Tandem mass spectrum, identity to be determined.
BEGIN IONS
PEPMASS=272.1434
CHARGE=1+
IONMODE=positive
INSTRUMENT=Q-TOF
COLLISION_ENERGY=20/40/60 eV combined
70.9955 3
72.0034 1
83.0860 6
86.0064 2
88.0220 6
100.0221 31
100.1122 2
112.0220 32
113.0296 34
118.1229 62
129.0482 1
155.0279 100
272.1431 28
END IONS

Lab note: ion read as [M+H]+, so M = 272.1434 - 1.0073 = 271.1361 Da.
16 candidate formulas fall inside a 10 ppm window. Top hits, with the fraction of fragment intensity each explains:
C12H21N3O2S +2.5 ppm, 100%
C11H23ClFNO3 +4.0 ppm, 59%
C10H23FNO4P +4.6 ppm, 61%
C9H19F2N3O4 +6.5 ppm, 61%
With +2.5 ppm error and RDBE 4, C12H21N3O2S fits the fragments better than the alternatives.
Assign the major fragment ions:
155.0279 C6H7N2OS+, loss of C6H15NO
118.1229 C6H16NO+, loss of C6H6N2OS
113.0296 C5H7NS+, loss of C7H15N2O2
112.0220 C5H6NS+, loss of C7H16N2O2
100.0221 C4H6NS+, loss of C8H16N2O2
83.0860 C6H11+, loss of C6H11N3O2S
Q: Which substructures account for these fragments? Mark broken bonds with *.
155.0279 *C(=O)NCc1cnc(C)s1
118.1229 *NC(CO)CC(C)C
113.0296 *Cc1cnc(C)s1
112.0220 *Cc1cnc(C)s1
The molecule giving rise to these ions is Cc1ncc(CNC(=O)NC(CO)CC(C)C)s1 (C12H21N3O2S).
